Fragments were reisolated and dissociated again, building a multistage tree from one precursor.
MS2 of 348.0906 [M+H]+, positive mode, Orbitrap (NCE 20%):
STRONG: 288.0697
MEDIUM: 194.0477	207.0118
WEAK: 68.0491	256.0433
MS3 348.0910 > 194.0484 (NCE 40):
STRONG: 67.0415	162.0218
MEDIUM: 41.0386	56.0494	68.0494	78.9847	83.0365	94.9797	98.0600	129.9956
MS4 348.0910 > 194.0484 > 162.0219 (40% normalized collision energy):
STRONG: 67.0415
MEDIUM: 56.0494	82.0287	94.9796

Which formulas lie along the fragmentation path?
C14H19FNO6S+ -(C8H7FO2)-> C6H12NO4S+ -(CH4O)-> C5H8NO3S+
So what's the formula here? C14H18FNO6S
Please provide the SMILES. COC(=O)C1CC(OC)CN1S(=O)(=O)c1cc(F)ccc1OC
